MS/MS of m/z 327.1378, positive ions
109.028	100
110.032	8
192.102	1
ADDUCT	[M+H]+
NEUTRAL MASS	326.1300
FORMULA	C15H22N2O4S
PRECURSOR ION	C15H23N2O4S+
FRAGMENTS	109.028 C6H5O2+
SMILES	Cc1occc1C(=O)N1CCC(N2CCS(=O)(=O)CC2)CC1
NAME	4-[1-(2-methylfuran-3-carbonyl)piperidin-4-yl]-1lambda6-thiomorpholine-1,1-dione
INSTRUMENT	Bruker timsTOF Pro 2
COLLISION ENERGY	40 eV
CCS	171.2
